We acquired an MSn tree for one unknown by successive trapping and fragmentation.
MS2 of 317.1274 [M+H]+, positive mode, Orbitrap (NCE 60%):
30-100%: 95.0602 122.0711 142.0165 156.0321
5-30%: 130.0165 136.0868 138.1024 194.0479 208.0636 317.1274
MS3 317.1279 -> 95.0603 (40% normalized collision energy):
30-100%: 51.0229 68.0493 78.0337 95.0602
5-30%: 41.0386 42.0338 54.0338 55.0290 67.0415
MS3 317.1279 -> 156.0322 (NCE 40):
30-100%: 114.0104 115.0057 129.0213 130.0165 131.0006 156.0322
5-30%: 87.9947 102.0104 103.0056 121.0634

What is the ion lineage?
C15H18ClN6+ -(C10H11ClN4)-> C5H7N2+
C15H18ClN6+ -(C9H11N3)-> C6H7ClN3+
{"formula": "C15H17ClN6", "smiles": "Cc1ccc(N2CC3CN(c4ncc(Cl)cn4)CC3C2)nn1"}
